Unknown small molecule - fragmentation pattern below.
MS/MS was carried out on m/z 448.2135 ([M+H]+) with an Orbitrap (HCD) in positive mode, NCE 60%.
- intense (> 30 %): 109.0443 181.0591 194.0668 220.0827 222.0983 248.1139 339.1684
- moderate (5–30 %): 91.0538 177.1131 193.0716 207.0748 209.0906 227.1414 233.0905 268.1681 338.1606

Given [M+H]+, one obtains M = 448.2135 - 1.0073 = 447.2062 Da.
Within 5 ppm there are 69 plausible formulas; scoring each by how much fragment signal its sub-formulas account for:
C17H30FN7O4S -0.4 ppm, 100%
C25H26FN5O2 -1.9 ppm, 100%
C16H28F2N9O2P -2.1 ppm, 100%
C17H28ClF2N9O -2.5 ppm, 100%
Rather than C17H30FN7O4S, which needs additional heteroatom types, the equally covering C25H26FN5O2 is selected (-1.9 ppm, RDBE 15).
Proposed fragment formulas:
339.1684 C18H21N5O2+, loss of C7H6F
248.1139 C11H14N5O2+, loss of C14H13F
222.0983 C9H12N5O2+, loss of C16H15F
220.0827 C9H10N5O2+, loss of C16H17F
194.0668 C7H8N5O2+, loss of C18H19F
181.0591 C6H7N5O2+, loss of C19H20F
109.0443 C7H6F+, loss of C18H21N5O2; fluorobenzyl
Identified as Cn1c(=O)[nH]c(=O)c2c1nc(N1CCC(Cc3ccccc3)CC1)n2Cc1ccccc1F (molecular formula C25H26FN5O2).
